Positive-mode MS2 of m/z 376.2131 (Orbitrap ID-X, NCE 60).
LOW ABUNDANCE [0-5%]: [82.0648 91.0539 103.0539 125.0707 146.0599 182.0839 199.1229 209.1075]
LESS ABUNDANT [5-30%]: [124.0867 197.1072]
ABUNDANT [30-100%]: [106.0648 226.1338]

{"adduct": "[M+H]+", "formula": "C22H25N5O", "smiles": "Cc1cc(C)nc(NC(Cc2ccccc2)C(=O)NCCc2ccncc2)n1"}
